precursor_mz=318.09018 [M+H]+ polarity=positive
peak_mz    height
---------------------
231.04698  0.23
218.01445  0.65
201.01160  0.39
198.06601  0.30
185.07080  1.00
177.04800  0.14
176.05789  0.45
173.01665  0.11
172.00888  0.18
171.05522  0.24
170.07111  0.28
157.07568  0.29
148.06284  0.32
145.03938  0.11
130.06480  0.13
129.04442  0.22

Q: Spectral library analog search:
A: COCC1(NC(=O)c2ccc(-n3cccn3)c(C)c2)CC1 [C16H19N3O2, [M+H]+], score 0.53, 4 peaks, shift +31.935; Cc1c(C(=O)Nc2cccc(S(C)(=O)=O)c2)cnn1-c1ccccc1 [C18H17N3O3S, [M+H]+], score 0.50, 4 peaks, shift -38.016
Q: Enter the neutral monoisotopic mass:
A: 317.0834
Q: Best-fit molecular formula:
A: C15H15N3O3S
Q: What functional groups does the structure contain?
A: ester, methoxy, thioether, benzene ring, indole, pyrimidine
Q: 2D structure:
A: COC(=O)C(C)Sc1nc2c([nH]c3ccccc32)c(=O)n1C
Q: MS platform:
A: Orbitrap ID-X
Q: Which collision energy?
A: 60% (normalized)
